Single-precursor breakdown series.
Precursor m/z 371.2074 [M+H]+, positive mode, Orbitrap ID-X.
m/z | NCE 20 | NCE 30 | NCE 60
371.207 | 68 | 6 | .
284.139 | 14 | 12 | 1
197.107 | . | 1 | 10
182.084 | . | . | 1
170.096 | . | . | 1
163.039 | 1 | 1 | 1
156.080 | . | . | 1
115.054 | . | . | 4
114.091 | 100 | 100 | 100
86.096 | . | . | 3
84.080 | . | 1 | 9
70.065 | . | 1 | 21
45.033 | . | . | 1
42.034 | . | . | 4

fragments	284.139 C16H18N3O2+; 114.091 C6H12NO+; 70.065 C4H8N+
formula	C20H26N4O3
smiles	Cn1cc(C2CN(C(=O)OCCN3CCOCC3)Cc3ccccc32)cn1
